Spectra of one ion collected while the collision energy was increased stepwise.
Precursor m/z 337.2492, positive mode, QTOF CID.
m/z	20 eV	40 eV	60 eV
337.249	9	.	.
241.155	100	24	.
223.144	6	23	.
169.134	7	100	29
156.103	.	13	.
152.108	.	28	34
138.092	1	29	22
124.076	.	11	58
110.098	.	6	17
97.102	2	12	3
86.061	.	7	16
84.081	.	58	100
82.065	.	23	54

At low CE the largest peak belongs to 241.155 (C12H21N2O3+); by high CE, 84.081 (C5H10N+) is largest.
- Which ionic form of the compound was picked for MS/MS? [M+H]+
- Note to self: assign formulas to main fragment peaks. 241.155 C12H21N2O3+; 223.144 C12H19N2O2+; 169.134 C9H17N2O+; 156.103 C8H14NO2+; 152.108 C9H14NO+; 138.092 C8H12NO+; 124.076 C7H10NO+; 110.098 C7H12N+
- What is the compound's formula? C19H32N2O3
- Chemical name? 1-(1-{2-[(3-methylcyclohexyl)oxy]propanoyl}piperidin-4-yl)pyrrolidin-2-one
- Structure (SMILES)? CC1CCCC(OC(C)C(=O)N2CCC(N3CCCC3=O)CC2)C1
